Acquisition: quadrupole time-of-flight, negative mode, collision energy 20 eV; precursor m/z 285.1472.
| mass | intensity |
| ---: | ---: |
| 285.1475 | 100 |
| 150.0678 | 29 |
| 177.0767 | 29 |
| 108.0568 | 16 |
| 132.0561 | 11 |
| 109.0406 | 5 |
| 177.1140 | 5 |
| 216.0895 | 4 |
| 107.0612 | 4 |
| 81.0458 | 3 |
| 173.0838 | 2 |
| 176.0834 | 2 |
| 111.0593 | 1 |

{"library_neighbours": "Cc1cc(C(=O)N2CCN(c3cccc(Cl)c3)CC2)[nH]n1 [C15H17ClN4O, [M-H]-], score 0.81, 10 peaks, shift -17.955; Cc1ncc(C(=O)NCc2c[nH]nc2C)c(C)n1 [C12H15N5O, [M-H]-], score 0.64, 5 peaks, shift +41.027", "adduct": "[M-H]-", "neutral_mass": "286.1542", "formula": "C14H18N6O", "smiles": "n1ccc(N2CCN(C(=O)c3cc(C)n[nH]3)CC2)nc1C"}
